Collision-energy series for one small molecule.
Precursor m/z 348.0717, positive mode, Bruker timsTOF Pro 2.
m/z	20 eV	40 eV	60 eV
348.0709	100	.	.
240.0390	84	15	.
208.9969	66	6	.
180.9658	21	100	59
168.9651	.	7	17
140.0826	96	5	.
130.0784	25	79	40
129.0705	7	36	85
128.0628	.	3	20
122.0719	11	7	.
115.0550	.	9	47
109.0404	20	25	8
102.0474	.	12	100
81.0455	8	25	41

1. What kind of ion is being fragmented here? [M+H]+
2. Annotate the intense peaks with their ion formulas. 240.0390 C11H15BrN+, 208.9969 C10H10Br+, 180.9658 C8H6Br+, 168.9651 C7H6Br+, 140.0826 C6H10N3O+, 130.0784 C10H10+, 129.0705 C10H9+, 128.0628 C10H8+
3. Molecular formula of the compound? C16H18BrN3O
4. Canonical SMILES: C1CC1(CN(C)C(=O)Cc1ccn[nH]1)c1ccc(Br)cc1
5. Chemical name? N-{[1-(4-bromophenyl)cyclopropyl]methyl}-N-methyl-2-(1H-pyrazol-5-yl)acetamide
